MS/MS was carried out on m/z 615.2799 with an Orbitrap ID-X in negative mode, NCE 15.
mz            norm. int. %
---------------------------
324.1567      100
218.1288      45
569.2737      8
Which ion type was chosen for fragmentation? [M+HCOO]-
Molecular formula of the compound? C29H34N10O3
Enter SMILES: c1cc(-c2nc(N3CCOCC3)c3nnn(CC)c3n2)ccc1NC(=O)Nc1ccc(C(=O)N2CCN(C)CC2)cc1
